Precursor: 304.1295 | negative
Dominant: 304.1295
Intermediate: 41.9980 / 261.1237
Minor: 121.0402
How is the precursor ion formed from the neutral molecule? [M-H]-
Mass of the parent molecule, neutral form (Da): 305.1376
Which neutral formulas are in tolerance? C11H23F3NO3P (0.0 ppm), C10H20ClN7O2 (+0.2 ppm), C16H20FN3S (+1.9 ppm), C15H19N3O4 (-2.6 ppm), C15H25ClFNS (-4.1 ppm); 12 CHNOPSFCl formulas within 5 ppm
Give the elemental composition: C15H19N3O4
Annotated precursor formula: C15H18N3O4-
Exercise: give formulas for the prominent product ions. 261.1237 C14H17N2O3-; 121.0402 C6H5N2O-; 41.9980 CNO-
Annotated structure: NC(=O)c1ccc(C(=O)N2CCC(CCC(=O)O)CC2)nc1
Which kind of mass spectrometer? Orbitrap ID-X
Which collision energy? stepped or merged NCE 20/45/60
